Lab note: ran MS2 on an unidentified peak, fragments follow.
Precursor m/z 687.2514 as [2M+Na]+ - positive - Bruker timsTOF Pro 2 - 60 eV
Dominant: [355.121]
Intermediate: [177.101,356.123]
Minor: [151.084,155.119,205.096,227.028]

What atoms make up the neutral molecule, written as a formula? C16H20N4O2S. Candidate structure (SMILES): CC(C(=O)Nc1nc2ccccc2s1)N1CCC(=O)N(C)CC1.
